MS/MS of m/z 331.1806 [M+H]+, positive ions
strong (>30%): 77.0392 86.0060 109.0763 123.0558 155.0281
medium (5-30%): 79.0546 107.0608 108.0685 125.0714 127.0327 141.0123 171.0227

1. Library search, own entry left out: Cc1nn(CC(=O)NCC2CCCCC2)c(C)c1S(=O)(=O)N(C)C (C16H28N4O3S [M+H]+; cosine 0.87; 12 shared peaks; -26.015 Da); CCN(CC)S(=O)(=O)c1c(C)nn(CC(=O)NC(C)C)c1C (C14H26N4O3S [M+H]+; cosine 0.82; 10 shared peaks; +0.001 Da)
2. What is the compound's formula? C14H26N4O3S
3. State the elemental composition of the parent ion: C14H27N4O3S+
4. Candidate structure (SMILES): CCCNC(=O)Cn1nc(C)c(S(=O)(=O)N(CC)CC)c1C
5. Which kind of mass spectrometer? Bruker timsTOF Pro 2
6. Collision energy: 60 eV
7. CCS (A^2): 180.8
